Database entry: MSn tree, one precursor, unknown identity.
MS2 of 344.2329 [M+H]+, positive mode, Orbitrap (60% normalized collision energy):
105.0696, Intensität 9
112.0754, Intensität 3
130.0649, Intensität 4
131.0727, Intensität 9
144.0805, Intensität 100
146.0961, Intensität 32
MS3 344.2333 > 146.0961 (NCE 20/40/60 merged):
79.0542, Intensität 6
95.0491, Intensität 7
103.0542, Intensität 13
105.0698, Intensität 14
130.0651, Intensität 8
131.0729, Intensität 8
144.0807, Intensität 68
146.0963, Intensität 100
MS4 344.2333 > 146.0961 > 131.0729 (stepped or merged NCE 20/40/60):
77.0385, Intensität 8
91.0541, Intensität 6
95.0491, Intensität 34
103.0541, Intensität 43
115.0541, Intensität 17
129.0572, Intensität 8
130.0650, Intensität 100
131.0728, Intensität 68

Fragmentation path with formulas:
C20H30N3O2+ -(C10H18N2O2)-> C10H12N+ -(CH3)-> C9H9N+
Formula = C20H29N3O2
Smiles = CC(C)C(=O)N1CCC(C(=O)NC2CN(C)Cc3ccccc32)CC1
